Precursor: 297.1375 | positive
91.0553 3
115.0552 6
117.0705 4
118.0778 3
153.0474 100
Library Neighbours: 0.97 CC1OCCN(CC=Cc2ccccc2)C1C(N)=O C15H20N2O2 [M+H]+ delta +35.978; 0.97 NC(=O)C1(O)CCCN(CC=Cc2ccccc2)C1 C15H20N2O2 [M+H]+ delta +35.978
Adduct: [M+H]+
Neutral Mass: 296.1292
Formula: C15H21ClN2O2
Fragments: 153.0474 C9H10Cl+; 117.0705 C9H9+; 115.0552 C9H7+
Groups: amide, methoxy, tertiary amine, benzene ring, pyrrolidine, aryl chloride
Smiles: COC1CC(C(N)=O)N(Cc2c(C)cc(Cl)cc2C)C1
Instrument: Bruker timsTOF Pro 2
Collision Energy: 40 eV
